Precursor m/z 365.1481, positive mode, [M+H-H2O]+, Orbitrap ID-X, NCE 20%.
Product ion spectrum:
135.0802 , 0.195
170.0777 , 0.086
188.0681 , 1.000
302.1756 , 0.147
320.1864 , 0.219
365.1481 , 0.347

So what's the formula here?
C19H21F3N2O3
Structure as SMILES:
COc1ccc(CCNC(=O)NCC(O)c2ccc(C(F)(F)F)cc2)cc1
